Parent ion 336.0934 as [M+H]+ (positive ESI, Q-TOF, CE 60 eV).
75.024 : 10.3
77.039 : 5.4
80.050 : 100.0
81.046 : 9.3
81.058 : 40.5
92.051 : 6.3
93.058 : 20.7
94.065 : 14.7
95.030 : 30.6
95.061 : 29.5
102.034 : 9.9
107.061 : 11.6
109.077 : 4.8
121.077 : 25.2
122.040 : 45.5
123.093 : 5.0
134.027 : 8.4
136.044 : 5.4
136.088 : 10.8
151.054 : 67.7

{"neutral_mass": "335.0852", "formula": "C14H14FN5O2S", "fragments": "107.061 C6H7N2+, 95.061 C5H7N2+", "groups": "sulfonamide; benzene ring; pyrazole; aryl fluoride", "smiles": "O=S(=O)(Nc1n[nH]c2cccc(F)c12)c1cc(C2CC2)nn1C"}
